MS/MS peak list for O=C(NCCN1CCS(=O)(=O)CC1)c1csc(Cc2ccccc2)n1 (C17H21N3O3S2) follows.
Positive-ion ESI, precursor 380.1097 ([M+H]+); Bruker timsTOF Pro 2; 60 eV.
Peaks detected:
strong (>30%): 91.0548 123.0022 134.0196 201.0491 202.0359
medium (5-30%): 162.0593 174.0383 220.0440 245.0753
weak (<5%): 130.0667 147.0266 173.0304
